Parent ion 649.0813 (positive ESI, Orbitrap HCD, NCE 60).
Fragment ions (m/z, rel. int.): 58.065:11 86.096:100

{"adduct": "[M+H]+", "formula": "C31H30Br2N4O2", "fragments": "86.096 C5H12N+; 58.065 C3H8N+", "groups": "amide, tertiary amine, benzene ring, pyridine, aryl bromide", "smiles": "CCN(CC)CCC(=O)N1N=C(c2c(-c3ccccc3)c3cc(Br)ccc3[nH]c2=O)CC1c1ccc(Br)cc1"}
